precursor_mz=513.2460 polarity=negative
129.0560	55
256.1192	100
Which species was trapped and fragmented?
[2M-H]-
MolecularFormula:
C12H19NO5
Which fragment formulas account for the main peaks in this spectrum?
256.1192 C12H18NO5-; 129.0560 C6H9O3-
Structure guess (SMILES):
CCOC1CC1C(=O)N1CCOC(CC(=O)O)C1
MS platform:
Bruker timsTOF Pro 2
Which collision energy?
stepped 20/40/60 eV
Collision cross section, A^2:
219.7
